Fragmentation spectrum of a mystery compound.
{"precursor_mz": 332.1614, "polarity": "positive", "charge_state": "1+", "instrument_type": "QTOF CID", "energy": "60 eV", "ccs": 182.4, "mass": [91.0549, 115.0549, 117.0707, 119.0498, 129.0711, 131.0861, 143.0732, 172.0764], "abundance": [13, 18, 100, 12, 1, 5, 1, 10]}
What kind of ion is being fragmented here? [M+H]+. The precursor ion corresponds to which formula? C17H22N3O4+. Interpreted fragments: 172.0764 C11H10NO+, 91.0549 C7H7+. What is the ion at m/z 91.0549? C7H7+. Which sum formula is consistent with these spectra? C17H21N3O4. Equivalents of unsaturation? 9. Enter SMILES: COCC(NC(=O)CCc1ncc(-c2ccc(C)cc2)o1)C(N)=O.
